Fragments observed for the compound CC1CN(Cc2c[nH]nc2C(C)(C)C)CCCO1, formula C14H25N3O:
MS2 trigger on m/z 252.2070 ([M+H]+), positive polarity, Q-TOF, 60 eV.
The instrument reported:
**BIG PEAKS** 95.060, 121.077 [C7H9N2+], 122.084 [C7H10N2+]
**MID-SIZE PEAKS** 77.038, 80.049 [C5H6N+], 83.061 [C4H7N2+], 94.064 [C6H8N+], 107.060 [C6H7N2+]
**SMALL PEAKS** 68.049 [C4H6N+], 82.064 [C5H8N+], 109.078 [C6H9N2+], 137.107 [C8H13N2+]
